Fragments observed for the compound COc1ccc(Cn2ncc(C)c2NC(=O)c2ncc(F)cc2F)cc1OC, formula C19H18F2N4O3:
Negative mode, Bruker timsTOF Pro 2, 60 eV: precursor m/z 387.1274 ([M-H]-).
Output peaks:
74.003 (100); 94.009 (4); 114.015 (17); 133.017 (2); 188.026 (4); 215.036 (12); 241.050 (2)
